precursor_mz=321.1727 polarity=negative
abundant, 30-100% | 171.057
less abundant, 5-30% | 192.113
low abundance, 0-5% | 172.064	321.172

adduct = [M-H]-
formula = C19H22N4O
fragments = 192.113 C10H14N3O-; 171.057 C10H7N2O-
name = N-[(1H-indol-2-yl)methyl]-4-(1H-pyrrol-1-yl)piperidine-1-carboxamide
smiles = O=C(NCc1cc2ccccc2[nH]1)N1CCC(n2cccc2)CC1
instrument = Bruker timsTOF Pro 2
collision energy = 20 eV
ccs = 184.4
